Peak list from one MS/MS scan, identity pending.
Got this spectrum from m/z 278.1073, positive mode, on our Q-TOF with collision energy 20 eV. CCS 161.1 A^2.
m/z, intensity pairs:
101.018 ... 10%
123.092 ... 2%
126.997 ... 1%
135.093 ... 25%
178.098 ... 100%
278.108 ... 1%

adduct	[M+H]+
formula	C12H15N5OS
name	1-{[2-(dimethylamino)pyridin-3-yl]methyl}-3-(1,3-thiazol-2-yl)urea
smiles	CN(C)c1ncccc1CNC(=O)Nc1nccs1
